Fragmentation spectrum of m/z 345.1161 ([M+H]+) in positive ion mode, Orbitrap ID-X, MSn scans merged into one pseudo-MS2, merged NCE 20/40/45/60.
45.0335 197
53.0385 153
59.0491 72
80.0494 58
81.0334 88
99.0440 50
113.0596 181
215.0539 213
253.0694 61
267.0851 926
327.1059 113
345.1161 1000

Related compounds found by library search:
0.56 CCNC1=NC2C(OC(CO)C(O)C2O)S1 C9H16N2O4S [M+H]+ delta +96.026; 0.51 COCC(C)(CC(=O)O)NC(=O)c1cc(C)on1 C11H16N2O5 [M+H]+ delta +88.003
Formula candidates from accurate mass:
C16H21FO5S (-1.6 ppm), C22H17ClN2 (+2.3 ppm), C14H15F3N4O3 (-2.3 ppm), C14H18ClF5N2 (+2.8 ppm), C21H22Cl2 (-3.0 ppm); 41 CHNOPSFCl formulas within 5 ppm
Suggest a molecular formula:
C14H15F3N4O3
Note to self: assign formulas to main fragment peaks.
327.1059 C14H14F3N4O2+; 267.0851 C12H10F3N4+; 215.0539 C8H6F3N4+; 113.0596 C6H9O2+; 81.0334 C5H5O+; 59.0491 C3H7O+; 53.0385 C4H5+; 45.0335 C2H5O+
Determine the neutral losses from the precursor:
H2O (water) to 327.1059
IHD?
8
Proposed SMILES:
COCC1(C(=O)O)CCN(c2nccn3nc(C(F)(F)F)cc23)C1
